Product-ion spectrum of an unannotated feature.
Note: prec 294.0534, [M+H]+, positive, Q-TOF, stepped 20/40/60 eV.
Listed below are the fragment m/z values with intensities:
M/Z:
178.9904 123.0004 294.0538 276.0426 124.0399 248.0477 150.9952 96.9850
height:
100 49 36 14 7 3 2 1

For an [M+H]+ ion, the uncharged species has mass 294.0534 - 1.0073 = 293.0461 Da.
Taking C14H12ClNO4 from the 58 candidates at 10 ppm (+2.2 ppm error, RDBE 9).
Product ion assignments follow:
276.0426 C14H11ClNO3+, loss of water (H2O)
178.9904 C9H4ClO2+, loss of C5H9NO2
124.0399 C6H6NO2+, loss of C8H7ClO2
123.0004 C7H4Cl+, loss of C7H9NO4
Give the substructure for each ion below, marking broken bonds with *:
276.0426 *C(=O)C1CCN(C(=O)c2cc3cccc(Cl)c3o2)C1
178.9904 *C(=O)c1cc2cccc(Cl)c2o1
124.0399 *C(=O)C1CCN(C(*)=O)C1
With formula C14H12ClNO4, the structure that explains the spectrum is O=C(O)C1CCN(C(=O)c2cc3cccc(Cl)c3o2)C1.
